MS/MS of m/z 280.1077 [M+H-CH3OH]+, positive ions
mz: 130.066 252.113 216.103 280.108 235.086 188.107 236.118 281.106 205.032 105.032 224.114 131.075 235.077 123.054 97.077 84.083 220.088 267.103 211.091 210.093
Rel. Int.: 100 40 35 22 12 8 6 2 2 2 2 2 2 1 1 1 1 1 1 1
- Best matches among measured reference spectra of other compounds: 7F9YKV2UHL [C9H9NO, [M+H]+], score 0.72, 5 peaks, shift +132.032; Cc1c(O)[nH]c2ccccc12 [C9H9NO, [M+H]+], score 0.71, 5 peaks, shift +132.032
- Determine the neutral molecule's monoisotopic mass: 311.1270
- Formulas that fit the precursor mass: C17H17N3O3 (-1.1 ppm), C12H17F4N3O2 (+3.0 ppm), C11H22ClN3O5 (+5.9 ppm), C9H22ClN7OS (-9.2 ppm), C17H17F4N (-9.9 ppm); 36 CHNOPSFCl formulas within 10 ppm
- Elemental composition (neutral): C17H17N3O3
- Major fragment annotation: 252.113 C15H14N3O+, 236.118 C15H14N3+, 235.086 C15H11N2O+, 130.066 C9H8N+
- List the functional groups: ester, amide, methoxy, benzene ring, indole
- Molecular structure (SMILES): COC(=O)c1[nH]c(C)cc1NC(=O)Cc1c[nH]c2ccccc12
- Instrument: Bruker timsTOF Pro 2
- Energy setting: 20 eV
- Collision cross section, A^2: 164.5
